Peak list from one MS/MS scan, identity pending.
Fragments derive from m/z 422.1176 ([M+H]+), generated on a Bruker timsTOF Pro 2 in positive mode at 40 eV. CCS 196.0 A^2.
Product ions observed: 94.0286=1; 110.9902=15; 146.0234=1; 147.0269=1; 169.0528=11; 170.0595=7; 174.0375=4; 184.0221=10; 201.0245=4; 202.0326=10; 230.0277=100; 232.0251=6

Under [M+H]+, neutral M equals 422.1176 - 1.0073 = 421.1103 Da.
My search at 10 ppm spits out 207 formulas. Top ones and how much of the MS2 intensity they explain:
C15H19N9O2S2 0.0 ppm, 100%
C19H20FN3O5S -1.1 ppm, 100%
C22H19N3O4S +1.7 ppm, 100%
Tied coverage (C22H19N3O4S / C15H19N9O2S2). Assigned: C22H19N3O4S | +1.7 ppm | RDBE 15
Assigned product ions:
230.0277 C12H8NO2S+, loss of C10H12N2O2
202.0326 C11H8NOS+, loss of C11H12N2O3
184.0221 C11H6NS+, loss of C11H14N2O4
174.0375 C10H8NS+, loss of C12H12N2O4
110.9902 C5H3OS+, loss of C17H17N3O3
Compound: N-methyl-4-[3-(thiophene-2-amido)benzoyl]-3,4-dihydro-2H-1,4-benzoxazine-2-carboxamide. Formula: C22H19N3O4S. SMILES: CNC(=O)C1CN(C(=O)c2cccc(NC(=O)c3cccs3)c2)c2ccccc2O1.
